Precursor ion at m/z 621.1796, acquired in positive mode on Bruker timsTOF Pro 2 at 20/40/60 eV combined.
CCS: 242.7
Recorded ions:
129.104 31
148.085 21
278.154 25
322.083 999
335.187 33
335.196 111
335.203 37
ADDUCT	[2M+Na]+
FORMULA	C12H17N3O4S
SMILES	c1cc(OC)ccc1NC(=O)CN1CCCNS1(=O)=O
